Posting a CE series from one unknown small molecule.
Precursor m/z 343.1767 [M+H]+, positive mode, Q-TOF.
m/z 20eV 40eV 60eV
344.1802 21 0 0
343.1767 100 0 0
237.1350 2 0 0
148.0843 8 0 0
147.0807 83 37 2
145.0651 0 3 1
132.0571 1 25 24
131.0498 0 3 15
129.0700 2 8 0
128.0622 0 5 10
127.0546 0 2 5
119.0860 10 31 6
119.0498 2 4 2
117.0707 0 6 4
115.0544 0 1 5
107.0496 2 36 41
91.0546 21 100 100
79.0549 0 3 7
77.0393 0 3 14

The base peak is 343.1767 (C18H23N4O3+) when the collision energy is low and 91.0546 (C7H7+) when it is high.
{"formula": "C18H22N4O3", "smiles": "Nc1nnc(C23COCC2CN(Cc2ccccc2OC2CC2)C3)o1"}
